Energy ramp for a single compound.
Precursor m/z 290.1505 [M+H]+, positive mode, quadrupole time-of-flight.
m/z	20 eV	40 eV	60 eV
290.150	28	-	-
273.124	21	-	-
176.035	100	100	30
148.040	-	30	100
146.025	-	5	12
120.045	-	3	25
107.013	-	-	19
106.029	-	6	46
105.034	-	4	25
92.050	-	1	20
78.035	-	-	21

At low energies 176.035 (C9H6NO3+) dominates the spectrum; 148.040 (C8H6NO2+) does so at high energies.
{"formula": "C15H19N3O3", "smiles": "CC1CN(C(=O)c2cccc3c2OCC(=O)N3)CCC1N"}
